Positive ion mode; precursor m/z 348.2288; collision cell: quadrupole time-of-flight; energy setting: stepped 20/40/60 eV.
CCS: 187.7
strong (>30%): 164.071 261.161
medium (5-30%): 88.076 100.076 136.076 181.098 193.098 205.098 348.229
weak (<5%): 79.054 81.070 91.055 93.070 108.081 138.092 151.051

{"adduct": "[M+H]+", "formula": "C19H29N3O3", "fragments": "261.161 C15H21N2O2+, 193.098 C10H13N2O2+, 164.071 C9H10NO2+, 136.076 C8H10NO+, 88.076 C4H10NO+", "neutral_losses": "C4H9NO (morpholine) to 261.161", "name": "4-[4-methyl-4-(morpholin-4-yl)piperidine-1-carbonyl]-6-(propan-2-yl)pyridin-2-ol", "smiles": "C(C)(C)c1cc(C(=O)N2CCC(C)(N3CCOCC3)CC2)cc(O)n1"}
